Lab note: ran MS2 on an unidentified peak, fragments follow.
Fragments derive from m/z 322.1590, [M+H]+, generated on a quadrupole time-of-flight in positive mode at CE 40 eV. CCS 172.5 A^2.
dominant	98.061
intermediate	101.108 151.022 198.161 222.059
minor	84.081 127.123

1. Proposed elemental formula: C16H23N3O2S
2. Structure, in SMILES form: CN1CCN(CCNC(=O)C2CSc3ccccc3O2)CC1
3. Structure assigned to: N-[2-(4-methylpiperazin-1-yl)ethyl]-2,3-dihydro-1,4-benzoxathiine-2-carboxamide
